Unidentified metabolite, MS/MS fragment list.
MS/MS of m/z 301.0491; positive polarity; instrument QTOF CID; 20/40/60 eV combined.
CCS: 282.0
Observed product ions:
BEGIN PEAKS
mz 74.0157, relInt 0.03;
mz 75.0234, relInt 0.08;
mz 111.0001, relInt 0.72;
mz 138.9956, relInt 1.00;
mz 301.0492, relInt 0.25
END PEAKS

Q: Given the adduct [M+H]+, what is the neutral mass? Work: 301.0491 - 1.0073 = 300.0418 Da.
Considering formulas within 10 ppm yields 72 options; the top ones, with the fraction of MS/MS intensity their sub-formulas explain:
C9H6F2N6O4 -0.1 ppm, 100%
C14H9ClN4O2 +1.4 ppm, 100%
C9H10Cl2N8 +4.3 ppm, 100%
C14H9ClN4O2 and C9H10Cl2N8 explain the fragments about equally well. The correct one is C14H9ClN4O2 (+1.4 ppm, RDBE 12).
Fragment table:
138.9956 C7H4ClO+, loss of C7H6N4O
111.0001 C6H4Cl+, loss of C8H6N4O2
75.0234 C6H3+, loss of C8H7ClN4O2
Bond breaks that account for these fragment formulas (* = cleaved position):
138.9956 *C(=O)c1cccc(Cl)c1
111.0001 *c1cccc(Cl)c1
Structure: O=C(Oc1ccc(-n2cnnn2)cc1)c1cccc(Cl)c1 (C14H9ClN4O2).
